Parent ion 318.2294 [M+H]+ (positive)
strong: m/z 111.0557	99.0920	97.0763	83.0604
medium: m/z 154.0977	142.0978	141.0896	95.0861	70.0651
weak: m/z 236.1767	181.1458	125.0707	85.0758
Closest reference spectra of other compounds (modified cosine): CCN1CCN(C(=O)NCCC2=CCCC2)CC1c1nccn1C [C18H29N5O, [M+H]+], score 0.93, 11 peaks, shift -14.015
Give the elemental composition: C17H27N5O
What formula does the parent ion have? C17H28N5O+
Label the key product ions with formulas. 154.0977 C7H12N3O+, 111.0557 C5H7N2O+, 99.0920 C5H11N2+, 97.0763 C5H9N2+, 83.0604 C4H7N2+
In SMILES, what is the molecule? CN1CCN(C(=O)NCCC2=CCCC2)CC1c1nccn1C
Instrument: Bruker timsTOF Pro 2
Energy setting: 40 eV
CCS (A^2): 177.2
